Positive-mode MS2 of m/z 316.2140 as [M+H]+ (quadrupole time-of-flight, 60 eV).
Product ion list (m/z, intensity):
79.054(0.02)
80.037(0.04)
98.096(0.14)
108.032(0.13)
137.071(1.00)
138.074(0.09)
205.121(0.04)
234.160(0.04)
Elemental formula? C17H25N5O
Elucidated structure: CCCc1cc(C(=O)N2CCCCC2Cn2cc(C)cn2)[nH]n1
